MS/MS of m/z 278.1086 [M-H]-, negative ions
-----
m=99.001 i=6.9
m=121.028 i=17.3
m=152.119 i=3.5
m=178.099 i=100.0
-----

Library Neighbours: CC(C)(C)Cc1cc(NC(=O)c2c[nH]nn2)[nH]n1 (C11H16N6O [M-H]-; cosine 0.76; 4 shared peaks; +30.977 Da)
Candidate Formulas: C12H17N5OS (+1.8 ppm), C11H22ClN3OS (-4.8 ppm), C8H17N5O6 (-7.2 ppm); 21 CHNOPSFCl formulas within 10 ppm
Formula: C12H17N5OS
Name: 3-[5-(2,2-dimethylpropyl)-1H-pyrazol-3-yl]-1-(1,3-thiazol-2-yl)urea
Smiles: CC(C)(C)Cc1cc(NC(=O)Nc2nccs2)n[nH]1
Instrument: Bruker timsTOF Pro 2
Collision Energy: stepped 20/40/60 eV
Ccs: 267.3
